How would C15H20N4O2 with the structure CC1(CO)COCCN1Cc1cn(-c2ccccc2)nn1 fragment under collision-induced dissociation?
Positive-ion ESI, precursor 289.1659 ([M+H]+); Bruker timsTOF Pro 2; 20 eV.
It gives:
130.0655|999 289.1665|717 156.1021|242 144.1022|228 261.1604|180 132.1023|143 114.0918|115 142.0866|80
